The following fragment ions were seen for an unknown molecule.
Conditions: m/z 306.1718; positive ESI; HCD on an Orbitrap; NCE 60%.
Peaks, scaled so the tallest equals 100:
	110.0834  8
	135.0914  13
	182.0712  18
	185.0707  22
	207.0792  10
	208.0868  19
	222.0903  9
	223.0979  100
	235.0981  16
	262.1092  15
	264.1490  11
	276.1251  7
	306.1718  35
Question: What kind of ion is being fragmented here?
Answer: [M+H]+
Question: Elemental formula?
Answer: C18H19N5
Question: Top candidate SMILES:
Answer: CCN(C=Nc1cc(C)c(C#N)c2nc3ccccc3n12)CC
